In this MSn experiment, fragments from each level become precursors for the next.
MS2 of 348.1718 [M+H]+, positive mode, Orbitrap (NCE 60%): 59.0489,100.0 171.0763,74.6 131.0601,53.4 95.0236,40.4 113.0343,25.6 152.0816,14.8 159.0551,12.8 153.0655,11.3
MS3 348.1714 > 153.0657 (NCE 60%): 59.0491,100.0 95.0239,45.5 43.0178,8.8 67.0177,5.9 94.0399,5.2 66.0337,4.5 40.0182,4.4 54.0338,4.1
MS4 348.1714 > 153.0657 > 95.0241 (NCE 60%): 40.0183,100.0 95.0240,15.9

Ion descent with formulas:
C18H23FN3O3+ -(C11H14FNO)-> C7H9N2O2+ -(C3H6O)-> C4H3N2O+
{"formula": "C18H22FN3O3", "smiles": "O=C(c1ccn(CCOC)n1)N1CCOC(c2cccc(F)c2)C1C"}
